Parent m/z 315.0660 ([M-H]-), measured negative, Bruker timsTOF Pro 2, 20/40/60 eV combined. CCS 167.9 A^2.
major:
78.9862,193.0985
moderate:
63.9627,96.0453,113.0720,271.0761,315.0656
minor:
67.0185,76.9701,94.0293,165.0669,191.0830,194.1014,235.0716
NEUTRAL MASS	316.0729
PRECURSOR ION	C12H15N2O6S-
FRAGMENTS	271.0761 C11H15N2O4S-, 193.0985 C10H13N2O2-, 113.0720 C5H9N2O-, 96.0453 C5H6NO-, 78.9862 CH3O2S-
FORMULA	C12H16N2O6S
RDBE	6
GROUPS	carboxylic acid, amide, sulfonamide, pyrrolidine, furan
SMILES	CS(=O)(=O)N1CCCC1C(=O)NCc1ccc(C(=O)O)o1
